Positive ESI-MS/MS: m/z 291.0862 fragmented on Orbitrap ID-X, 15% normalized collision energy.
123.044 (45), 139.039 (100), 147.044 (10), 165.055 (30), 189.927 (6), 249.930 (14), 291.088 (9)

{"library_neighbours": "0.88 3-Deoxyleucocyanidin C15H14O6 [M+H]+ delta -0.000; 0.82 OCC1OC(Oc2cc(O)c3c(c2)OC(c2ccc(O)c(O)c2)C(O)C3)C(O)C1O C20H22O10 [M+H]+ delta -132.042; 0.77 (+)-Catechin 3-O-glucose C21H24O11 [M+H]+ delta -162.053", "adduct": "[M+H]+", "neutral_mass": "290.0790", "formula": "C15H14O6", "precursor_ion": "C15H15O6+", "rdbe": "9", "np_class": "Shikimates and Phenylpropanoids > Flavonoids", "smiles": "Oc1cc(O)c2c(c1)OC(c1ccc(O)c(O)c1)C(O)C2", "reported_from": "Camellia sinensis, Vitis vinifera and others"}
